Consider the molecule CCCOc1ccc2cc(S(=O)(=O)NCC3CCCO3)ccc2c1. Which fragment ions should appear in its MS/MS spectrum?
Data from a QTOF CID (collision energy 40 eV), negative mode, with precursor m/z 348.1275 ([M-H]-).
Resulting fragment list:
<63.961, 3> O2S-|<142.042, 45> C10H6O-|<143.050, 61> C10H7O-|<157.053, 4>|<158.037, 47>|<170.061, 100>|<185.095, 2> C13H13O-|<206.002, 8>|<206.006, 13>|<207.011, 35> C10H7O3S-|<234.023, 60> C11H8NO3S-|<348.127, 18> C18H22NO4S-
CCS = 182.7
